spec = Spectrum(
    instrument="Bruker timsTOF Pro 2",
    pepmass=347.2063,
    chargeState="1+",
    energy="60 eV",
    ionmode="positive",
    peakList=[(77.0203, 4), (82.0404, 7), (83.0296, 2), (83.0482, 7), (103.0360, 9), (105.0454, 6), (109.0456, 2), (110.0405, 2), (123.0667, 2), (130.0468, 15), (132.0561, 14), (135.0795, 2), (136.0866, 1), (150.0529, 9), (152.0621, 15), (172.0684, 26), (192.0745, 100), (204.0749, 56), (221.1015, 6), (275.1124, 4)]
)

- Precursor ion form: [M+H]+
- Enter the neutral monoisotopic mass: 346.1980
- Composition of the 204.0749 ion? C8H9F3N3+
- The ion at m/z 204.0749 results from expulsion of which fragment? C8H17NO
- Neutral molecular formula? C16H25F3N4O
- Hydrogen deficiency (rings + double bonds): 5
- Structure, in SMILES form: CCCC(CCC)C(=O)NCc1nnc2n1CCC(C(F)(F)F)C2
